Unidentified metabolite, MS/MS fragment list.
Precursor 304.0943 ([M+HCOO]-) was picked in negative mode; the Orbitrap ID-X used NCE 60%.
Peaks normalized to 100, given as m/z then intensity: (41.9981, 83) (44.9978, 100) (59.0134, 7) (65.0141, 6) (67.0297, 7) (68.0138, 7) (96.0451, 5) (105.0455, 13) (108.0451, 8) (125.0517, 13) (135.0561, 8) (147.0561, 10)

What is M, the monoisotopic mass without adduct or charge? 259.0968
PRECURSOR_FORMULA: C11H15FN3O6-
Give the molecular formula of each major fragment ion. 135.0561 C7H7N2O-; 125.0517 C6H6FN2-; 67.0297 C3H3N2-; 59.0134 C2H3O2-; 41.9981 CNO-
Looking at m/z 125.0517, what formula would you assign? C6H6FN2-
Which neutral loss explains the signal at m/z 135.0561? C4H8FNO5
Peaks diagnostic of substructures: 41.9981 = cyanate
Predicted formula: C10H14FN3O4
RDBE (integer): 5
What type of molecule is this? Nucleosides, nucleotides, and analogues > Pyrimidine nucleosides > Pyrimidine 2-deoxyribonucleosides
Functional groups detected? alcohol; pyrimidine
Identify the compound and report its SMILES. CC1(F)C(O)C(CO)OC1n1ccc(N)nc1=O
